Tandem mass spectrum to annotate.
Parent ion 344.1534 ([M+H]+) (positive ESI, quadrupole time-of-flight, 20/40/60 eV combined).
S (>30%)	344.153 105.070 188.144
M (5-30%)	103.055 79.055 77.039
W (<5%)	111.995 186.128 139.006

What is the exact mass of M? 343.1451
Best-matching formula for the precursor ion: C19H23ClN3O+
Major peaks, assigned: 188.144 C13H18N+, 105.070 C8H9+, 103.055 C8H7+, 79.055 C6H7+, 77.039 C6H5+
Suggest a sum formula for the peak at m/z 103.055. C8H7+
For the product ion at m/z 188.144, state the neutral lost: C6H5ClN2O
Which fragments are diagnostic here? 77.039 = phenyl
State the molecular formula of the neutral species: C19H22ClN3O
Sum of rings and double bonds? 10
Present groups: amide; tertiary amine; benzene ring; pyridine; piperidine; aryl chloride
Please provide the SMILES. O=C(NC1CCN(CCc2ccccc2)CC1)c1cc(Cl)ccn1
